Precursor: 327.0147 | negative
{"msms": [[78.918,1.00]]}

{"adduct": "[M-H]-", "formula": "C13H14BrFN2O2", "fragments": "78.918 Br-", "smiles": "Cc1c(Br)ccc(NC(=O)CN2CCCC2=O)c1F", "instrument": "Bruker timsTOF Pro 2", "collision_energy": "60 eV", "ccs": "168.2"}
